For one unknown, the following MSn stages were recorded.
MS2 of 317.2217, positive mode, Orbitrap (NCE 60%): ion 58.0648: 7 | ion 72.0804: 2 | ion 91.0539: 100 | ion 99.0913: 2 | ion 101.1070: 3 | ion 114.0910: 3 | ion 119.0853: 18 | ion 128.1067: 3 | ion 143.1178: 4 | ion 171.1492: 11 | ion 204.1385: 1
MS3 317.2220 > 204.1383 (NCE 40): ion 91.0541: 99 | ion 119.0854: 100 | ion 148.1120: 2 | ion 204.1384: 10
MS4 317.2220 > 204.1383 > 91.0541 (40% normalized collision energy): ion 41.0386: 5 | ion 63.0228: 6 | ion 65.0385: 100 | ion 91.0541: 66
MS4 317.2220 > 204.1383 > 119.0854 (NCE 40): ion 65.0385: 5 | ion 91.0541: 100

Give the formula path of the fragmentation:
C19H29N2O2+ -(C6H11NO)-> C13H18NO+ -(C6H11NO)-> C7H7+
C19H29N2O2+ -(C6H11NO)-> C13H18NO+ -(C4H7NO)-> C9H11+
Name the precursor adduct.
[M+H]+
Which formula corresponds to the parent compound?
C19H28N2O2
Report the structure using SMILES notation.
CCC(C(=O)N1CCCN(C2CCOC2)CC1)c1ccccc1
